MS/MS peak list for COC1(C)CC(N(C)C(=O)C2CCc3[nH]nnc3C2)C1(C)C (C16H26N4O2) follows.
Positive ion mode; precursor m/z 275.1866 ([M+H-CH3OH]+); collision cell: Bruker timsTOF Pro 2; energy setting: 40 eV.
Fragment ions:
large, 30-100%: 94.0665 [C6H8N+]; 95.0864 [C7H11+]; 122.0726 [C6H8N3+]; 126.1288 [C8H16N+]
medium, 5-30%: 93.0576 [C6H7N+]; 111.1058 [C7H13N+]
